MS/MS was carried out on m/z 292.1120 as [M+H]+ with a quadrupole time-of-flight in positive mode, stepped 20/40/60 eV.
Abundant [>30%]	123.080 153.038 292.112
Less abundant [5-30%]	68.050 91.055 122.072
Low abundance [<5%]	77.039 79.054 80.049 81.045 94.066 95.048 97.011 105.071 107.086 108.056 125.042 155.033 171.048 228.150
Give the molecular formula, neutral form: C14H17N3O2S. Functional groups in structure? benzene ring. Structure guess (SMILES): c1c(S(=O)(=O)Cc2nc(C3CC3)n[nH]2)ccc(C)c1C.
